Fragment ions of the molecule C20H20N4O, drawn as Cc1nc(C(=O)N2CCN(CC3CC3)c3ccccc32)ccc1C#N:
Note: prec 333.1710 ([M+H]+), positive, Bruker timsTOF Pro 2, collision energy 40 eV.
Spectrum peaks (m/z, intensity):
strong (>30%): 133.0767 134.0844 147.0923 188.1316
medium (5-30%): 117.0455 132.0688 159.0926 160.1002 173.1081 187.1240
weak (<5%): 119.0610 145.0769 146.0846 161.0718 235.0987 259.0982 273.1141 291.1252
Ion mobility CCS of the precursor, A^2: 183.8
